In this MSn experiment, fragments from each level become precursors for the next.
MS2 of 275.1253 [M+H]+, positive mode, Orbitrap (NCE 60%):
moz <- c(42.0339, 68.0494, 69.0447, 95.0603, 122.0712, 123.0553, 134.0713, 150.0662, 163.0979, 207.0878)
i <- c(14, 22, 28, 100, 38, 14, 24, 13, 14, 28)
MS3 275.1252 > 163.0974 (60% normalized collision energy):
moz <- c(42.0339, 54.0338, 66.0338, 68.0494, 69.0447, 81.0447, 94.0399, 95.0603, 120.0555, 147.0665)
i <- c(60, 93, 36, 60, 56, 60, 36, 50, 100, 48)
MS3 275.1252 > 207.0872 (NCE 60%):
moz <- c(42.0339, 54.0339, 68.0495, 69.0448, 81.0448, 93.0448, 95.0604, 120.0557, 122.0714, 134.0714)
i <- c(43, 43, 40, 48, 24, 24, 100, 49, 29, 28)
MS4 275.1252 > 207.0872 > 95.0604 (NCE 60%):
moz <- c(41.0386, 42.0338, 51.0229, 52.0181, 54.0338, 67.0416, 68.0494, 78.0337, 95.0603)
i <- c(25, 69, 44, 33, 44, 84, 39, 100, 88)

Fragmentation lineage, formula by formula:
C12H15N6O2+ -(C4H4N2O2)-> C8H11N4+
C12H15N6O2+ -(C3H4N2)-> C9H11N4O2+ -(C4H4N2O2)-> C5H7N2+
formula: C12H14N6O2
smiles: Cn1c(=O)c2c(ncn2CCn2cccn2)n(C)c1=O
